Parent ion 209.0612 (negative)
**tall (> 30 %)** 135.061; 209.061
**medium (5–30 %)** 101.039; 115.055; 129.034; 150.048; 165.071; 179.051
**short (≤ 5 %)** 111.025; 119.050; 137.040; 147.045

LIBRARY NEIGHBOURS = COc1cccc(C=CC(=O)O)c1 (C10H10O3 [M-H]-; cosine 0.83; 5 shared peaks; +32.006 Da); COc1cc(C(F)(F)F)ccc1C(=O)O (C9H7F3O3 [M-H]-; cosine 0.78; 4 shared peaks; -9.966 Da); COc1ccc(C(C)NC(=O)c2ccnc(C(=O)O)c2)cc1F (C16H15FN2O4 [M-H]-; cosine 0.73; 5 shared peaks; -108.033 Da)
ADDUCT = [M-H]-
FORMULA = C11H11FO3
FRAGMENTS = 165.071 C10H10FO-; 135.061 C9H8F-; 115.055 C9H7-
GROUPS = carboxylic acid, methoxy, benzene ring, aryl fluoride
SMILES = COc1cc(C2CC2C(=O)O)ccc1F
INSTRUMENT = Orbitrap ID-X
COLLISION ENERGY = 20% (normalized)
